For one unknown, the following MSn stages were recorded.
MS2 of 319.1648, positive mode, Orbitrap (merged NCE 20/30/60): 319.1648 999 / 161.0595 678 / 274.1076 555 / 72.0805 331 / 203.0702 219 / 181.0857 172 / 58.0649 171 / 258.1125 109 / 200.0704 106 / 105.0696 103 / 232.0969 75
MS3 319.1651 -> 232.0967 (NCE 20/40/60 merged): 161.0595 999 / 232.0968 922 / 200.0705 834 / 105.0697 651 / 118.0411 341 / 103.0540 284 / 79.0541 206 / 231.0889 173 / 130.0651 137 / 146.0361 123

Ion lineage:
C17H23N2O4+ -(C4H9NO)-> C13H14NO3+
ADDUCT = [M+H]+
FORMULA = C17H22N2O4
NAME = 4-acetyl-1-[2-(dimethylamino)ethyl]-3-hydroxy-5-(2-methoxyphenyl)-1,5-dihydro-2H-pyrrol-2-one
SMILES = COc1ccccc1C1C(C(C)=O)=C(O)C(=O)N1CCN(C)C
